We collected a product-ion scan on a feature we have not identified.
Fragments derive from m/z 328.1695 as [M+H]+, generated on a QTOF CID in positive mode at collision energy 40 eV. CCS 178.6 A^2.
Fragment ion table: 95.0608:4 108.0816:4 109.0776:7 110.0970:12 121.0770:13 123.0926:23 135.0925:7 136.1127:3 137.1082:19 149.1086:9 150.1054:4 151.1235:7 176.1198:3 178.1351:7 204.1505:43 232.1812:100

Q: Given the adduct [M+H]+, what is the neutral mass? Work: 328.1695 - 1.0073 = 327.1622 Da.
Of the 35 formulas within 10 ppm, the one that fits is C15H25N3O3S (+1.7 ppm, RDBE 5).
Annotated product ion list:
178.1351 C10H16N3+, loss of C5H10O3S
149.1086 C9H13N2+, loss of C6H13NO3S
137.1082 C8H13N2+, loss of C7H13NO3S
135.0925 C8H11N2+, loss of C7H15NO3S
123.0926 C7H11N2+, loss of C8H15NO3S
121.0770 C7H9N2+, loss of C8H17NO3S
109.0776 C6H9N2+, loss of C9H17NO3S
Structural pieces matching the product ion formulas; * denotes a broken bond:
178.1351 *N1CCC(c2ccnn2CC)CC1
109.0776 *C(*)c1ccnn1CC
Hit: 4-(1-ethyl-1H-pyrazol-5-yl)-1-{[1-(methoxymethyl)cyclopropyl]sulfonyl}piperidine, C15H25N3O3S, C(C)n1nccc1C1CCN(S(=O)(=O)C2(COC)CC2)CC1
